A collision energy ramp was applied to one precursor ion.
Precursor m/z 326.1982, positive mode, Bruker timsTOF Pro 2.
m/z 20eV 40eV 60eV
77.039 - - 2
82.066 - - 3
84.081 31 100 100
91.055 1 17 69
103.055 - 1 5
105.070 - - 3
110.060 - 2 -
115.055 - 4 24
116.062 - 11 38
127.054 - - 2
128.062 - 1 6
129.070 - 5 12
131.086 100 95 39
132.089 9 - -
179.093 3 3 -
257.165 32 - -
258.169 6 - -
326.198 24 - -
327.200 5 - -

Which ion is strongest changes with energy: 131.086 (C10H11+) at the low end, 84.081 (C5H10N+) at the high end.
- Ionization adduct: [M+H]+
- Fragment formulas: 257.165 C16H21N2O+; 131.086 C10H11+; 129.070 C10H9+; 116.062 C9H8+; 115.055 C9H7+; 91.055 C7H7+; 84.081 C5H10N+
- Molecular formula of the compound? C18H23N5O
- Propose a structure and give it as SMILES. c1cc(CNC(=O)N2CCCC(n3cncn3)C2)ccc1C1CC1
